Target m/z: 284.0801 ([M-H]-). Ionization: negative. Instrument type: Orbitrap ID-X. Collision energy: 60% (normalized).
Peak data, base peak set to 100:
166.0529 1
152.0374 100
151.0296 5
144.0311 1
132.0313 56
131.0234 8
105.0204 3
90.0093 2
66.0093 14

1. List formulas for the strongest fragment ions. 152.0374 C5H3FN5-, 132.0313 C5H2N5-, 131.0234 C5HN5-
2. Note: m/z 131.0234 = C5HN5-
3. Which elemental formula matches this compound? C10H12FN5O4
4. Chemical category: Nucleosides, nucleotides, and analogues / Purine nucleosides
5. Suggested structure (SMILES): Nc1nc(F)nc2c1ncn2C1OC(CO)C(O)C1O
6. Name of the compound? Fludarabine
